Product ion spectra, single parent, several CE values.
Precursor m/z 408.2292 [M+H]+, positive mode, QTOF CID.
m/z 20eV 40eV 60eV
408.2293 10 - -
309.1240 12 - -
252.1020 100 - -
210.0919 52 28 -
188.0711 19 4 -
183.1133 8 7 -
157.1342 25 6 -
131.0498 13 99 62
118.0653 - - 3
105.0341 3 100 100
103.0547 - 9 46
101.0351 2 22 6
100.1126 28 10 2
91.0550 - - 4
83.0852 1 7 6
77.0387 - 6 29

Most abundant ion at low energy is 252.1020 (C16H14NO2+); at high energy it is 105.0341 (C7H5O+).
Identify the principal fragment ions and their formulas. 309.1240 C18H17N2O3+, 252.1020 C16H14NO2+, 210.0919 C14H12NO+, 188.0711 C11H10NO2+, 157.1342 C8H17N2O+, 131.0498 C9H7O+, 105.0341 C7H5O+, 103.0547 C8H7+
Which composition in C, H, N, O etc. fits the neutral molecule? C24H29N3O3
Report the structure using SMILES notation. O=C(CC(NC(=O)c1ccccc1)c1ccccc1)NCC(=O)NC1CCCCC1
